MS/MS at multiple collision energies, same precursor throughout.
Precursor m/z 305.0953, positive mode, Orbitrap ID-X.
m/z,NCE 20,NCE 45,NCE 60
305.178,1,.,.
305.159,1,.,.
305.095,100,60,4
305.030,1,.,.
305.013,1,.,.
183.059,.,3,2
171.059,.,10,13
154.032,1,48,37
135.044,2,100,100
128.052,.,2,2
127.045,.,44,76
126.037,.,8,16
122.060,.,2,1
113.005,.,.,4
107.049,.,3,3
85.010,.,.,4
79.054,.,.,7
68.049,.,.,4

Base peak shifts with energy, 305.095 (C15H17N2O3S+) first, then 135.044 (C8H7O2+) at the top of the ramp.
Give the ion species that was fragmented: [M+H]+
Proposed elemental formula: C15H16N2O3S
Assigned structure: Cc1nc(C)c(CC(=O)NCc2ccc3c(c2)OCO3)s1
